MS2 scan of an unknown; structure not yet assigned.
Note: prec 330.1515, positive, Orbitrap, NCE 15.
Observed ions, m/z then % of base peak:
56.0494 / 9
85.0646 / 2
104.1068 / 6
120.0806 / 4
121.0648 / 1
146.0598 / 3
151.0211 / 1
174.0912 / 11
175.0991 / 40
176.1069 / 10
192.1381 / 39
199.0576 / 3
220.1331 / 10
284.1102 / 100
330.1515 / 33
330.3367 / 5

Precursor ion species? [M+H]+. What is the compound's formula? C19H23NO2S. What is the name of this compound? N-(3-ethoxypropyl)-2-phenyl-2-(phenylsulfanyl)acetamide. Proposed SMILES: CCOCCCNC(=O)C(Sc1ccccc1)c1ccccc1.
